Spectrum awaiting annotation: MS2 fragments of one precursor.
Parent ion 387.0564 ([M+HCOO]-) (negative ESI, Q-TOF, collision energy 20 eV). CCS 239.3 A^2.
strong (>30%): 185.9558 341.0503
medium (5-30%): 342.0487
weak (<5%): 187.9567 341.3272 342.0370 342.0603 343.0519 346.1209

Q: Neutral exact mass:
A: 342.0579
Q: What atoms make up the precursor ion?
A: C15H20BrN2O5-
Q: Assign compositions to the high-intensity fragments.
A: 341.0503 C14H18BrN2O3-, 185.9558 C6H5BrNO-
Q: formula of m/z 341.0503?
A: C14H18BrN2O3-
Q: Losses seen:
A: CH2O2 (formic acid from the adduct) to 341.0503
Q: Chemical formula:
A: C14H19BrN2O3
Q: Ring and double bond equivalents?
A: 6
Q: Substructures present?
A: amide, alcohol, pyridine, aryl bromide
Q: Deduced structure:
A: Cn1cc(Br)c(C(=O)NC2CCC(CO)CC2)cc1=O
